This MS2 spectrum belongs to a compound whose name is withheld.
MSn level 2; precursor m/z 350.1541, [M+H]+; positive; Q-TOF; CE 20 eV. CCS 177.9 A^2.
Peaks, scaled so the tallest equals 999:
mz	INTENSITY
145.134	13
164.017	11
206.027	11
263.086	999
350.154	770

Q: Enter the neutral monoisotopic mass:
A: 349.1460
Q: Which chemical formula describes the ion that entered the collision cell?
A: C17H24N3O3S+
Q: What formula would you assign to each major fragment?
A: 263.086 C13H15N2O2S+
Q: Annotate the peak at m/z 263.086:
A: C13H15N2O2S+
Q: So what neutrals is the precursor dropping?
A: C4H9NO (morpholine) to 263.086
Q: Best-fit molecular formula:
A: C17H23N3O3S
Q: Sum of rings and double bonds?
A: 8
Q: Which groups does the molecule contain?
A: amide, lactam, tertiary amine, thioether, benzene ring, morpholine
Q: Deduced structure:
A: CN(CCN1CCOCC1)C(=O)CC1Sc2ccccc2NC1=O
Q: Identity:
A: N-methyl-N-[2-(morpholin-4-yl)ethyl]-2-(3-oxo-3,4-dihydro-2H-1,4-benzothiazin-2-yl)acetamide
